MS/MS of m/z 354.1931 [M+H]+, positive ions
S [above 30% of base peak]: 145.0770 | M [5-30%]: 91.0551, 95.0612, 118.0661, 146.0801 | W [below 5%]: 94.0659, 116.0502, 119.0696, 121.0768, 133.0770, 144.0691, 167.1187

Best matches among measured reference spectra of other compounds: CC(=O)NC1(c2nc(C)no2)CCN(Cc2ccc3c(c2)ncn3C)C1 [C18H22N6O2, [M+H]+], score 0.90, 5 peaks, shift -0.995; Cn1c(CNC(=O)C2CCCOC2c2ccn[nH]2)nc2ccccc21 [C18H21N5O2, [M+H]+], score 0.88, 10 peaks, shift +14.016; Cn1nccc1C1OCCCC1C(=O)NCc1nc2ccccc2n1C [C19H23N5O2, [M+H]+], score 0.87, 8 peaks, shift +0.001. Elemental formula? C19H23N5O2. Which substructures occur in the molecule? amide, benzene ring, imidazole, pyrazole. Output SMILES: c1cc(C2OCCCC2C(=O)NCc2nc3cc(C)ccc3[nH]2)n(C)n1. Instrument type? Bruker timsTOF Pro 2. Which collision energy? 60 eV. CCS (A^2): 181.9.
